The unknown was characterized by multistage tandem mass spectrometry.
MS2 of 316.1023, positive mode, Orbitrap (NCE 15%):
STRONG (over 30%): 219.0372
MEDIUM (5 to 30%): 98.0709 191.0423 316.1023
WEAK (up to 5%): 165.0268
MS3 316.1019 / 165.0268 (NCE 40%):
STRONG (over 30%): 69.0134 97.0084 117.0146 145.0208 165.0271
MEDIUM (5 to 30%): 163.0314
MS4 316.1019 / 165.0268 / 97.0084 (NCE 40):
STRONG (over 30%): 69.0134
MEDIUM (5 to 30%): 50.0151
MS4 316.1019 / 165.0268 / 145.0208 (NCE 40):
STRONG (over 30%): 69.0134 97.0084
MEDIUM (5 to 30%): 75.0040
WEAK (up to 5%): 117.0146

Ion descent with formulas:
C12H13F3N5O2+, minus C7H9N3O gives C5H4F3N2O+, minus FH gives C5H3F2N2O+
adduct	[M+H]+
formula	C12H12F3N5O2
smiles	CC(C(=O)Nc1cnn(C)c1)n1nc(C(F)(F)F)ccc1=O
